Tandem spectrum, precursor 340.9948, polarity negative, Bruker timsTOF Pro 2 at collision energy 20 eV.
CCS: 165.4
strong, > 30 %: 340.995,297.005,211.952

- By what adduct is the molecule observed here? [M-H]-
- So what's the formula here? C13H12BrFN2O3
- Neutral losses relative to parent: CO2 (carbon dioxide) to 297.005
- SMILES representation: CCC(NC(=O)c1cc2c(F)c(Br)ccc2[nH]1)C(=O)O
